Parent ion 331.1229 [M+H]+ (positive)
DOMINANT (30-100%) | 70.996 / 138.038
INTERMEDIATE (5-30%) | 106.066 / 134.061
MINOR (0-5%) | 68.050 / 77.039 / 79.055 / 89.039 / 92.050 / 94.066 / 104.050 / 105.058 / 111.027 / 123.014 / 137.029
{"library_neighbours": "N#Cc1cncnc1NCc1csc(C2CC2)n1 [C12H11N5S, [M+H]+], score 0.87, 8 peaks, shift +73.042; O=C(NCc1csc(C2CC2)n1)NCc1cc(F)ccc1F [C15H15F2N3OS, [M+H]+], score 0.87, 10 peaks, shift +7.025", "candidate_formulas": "C16H18N4O2S (+1.7 ppm), C18H16F2N2O2 (-7.2 ppm), C8H17ClF2N8O2 (+7.6 ppm); 68 CHNOPSFCl formulas within 10 ppm", "formula": "C16H18N4O2S", "smiles": "C1CC1c1nc(CNC(=O)NCc2cccc(C(N)=O)c2)cs1", "instrument": "Bruker timsTOF Pro 2", "collision_energy": "60 eV", "ccs": "169.3"}
